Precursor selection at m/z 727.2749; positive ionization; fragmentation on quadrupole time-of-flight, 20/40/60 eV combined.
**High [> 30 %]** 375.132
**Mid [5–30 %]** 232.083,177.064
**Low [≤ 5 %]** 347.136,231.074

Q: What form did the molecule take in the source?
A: [2M+Na]+
Q: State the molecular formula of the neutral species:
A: C20H20N2O4
Q: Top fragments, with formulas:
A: 375.132 C20H20N2NaO4+, 177.064 C7H10N2NaO2+
Q: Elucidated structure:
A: N1(C(=O)C(C)Oc2cccc3ccccc23)CC(c2cc(CO)on2)C1
